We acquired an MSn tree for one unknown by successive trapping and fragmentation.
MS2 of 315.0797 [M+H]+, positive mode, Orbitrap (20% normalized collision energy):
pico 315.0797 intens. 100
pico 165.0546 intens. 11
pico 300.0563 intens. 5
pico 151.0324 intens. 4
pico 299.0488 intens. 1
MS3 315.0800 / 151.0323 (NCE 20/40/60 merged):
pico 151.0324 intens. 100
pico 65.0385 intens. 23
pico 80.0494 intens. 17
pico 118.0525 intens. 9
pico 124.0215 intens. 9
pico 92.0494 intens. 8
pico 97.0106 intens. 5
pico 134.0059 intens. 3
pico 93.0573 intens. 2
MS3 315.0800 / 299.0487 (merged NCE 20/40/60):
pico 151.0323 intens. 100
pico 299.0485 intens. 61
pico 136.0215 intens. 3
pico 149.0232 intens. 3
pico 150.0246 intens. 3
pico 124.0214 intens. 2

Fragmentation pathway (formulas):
C16H15N2O3S+, minus C9H8O3 gives C7H7N2S+
C16H15N2O3S+, minus CH4 gives C15H11N2O3S+
- Write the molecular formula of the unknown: C16H14N2O3S
- Structure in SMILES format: c1(NC(=O)c2cccc(OC)c2OC)ccc2ncsc2c1
